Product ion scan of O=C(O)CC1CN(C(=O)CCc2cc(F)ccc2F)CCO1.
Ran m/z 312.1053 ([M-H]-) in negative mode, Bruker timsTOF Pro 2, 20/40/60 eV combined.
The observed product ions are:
Abundant (30-100%):
113.0205 [C6H3F2-] 137.0406 165.0358 185.0419 312.1047 [C15H16F2NO4-]
Less abundant (5-30%):
93.0144 [C6H2F-] 139.0362 [C8H5F2-] 141.0515 [C8H7F2-] 144.0664 [C6H10NO3-] 164.0514 [C9H7FNO-] 167.0309 [C9H5F2O-]
Low abundance (0-5%):
119.0301 [C8H4F-]
Ion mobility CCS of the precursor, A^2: 170.6
